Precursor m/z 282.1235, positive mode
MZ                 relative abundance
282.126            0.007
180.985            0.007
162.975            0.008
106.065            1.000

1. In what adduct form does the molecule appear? [M+H]+
2. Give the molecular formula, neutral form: C16H15N3O2
3. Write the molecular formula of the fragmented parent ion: C16H16N3O2+
4. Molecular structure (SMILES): O=C1CN(C(=O)CNc2ccccc2)c2ccccc2N1
5. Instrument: Orbitrap ID-X
6. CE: 20% (normalized)
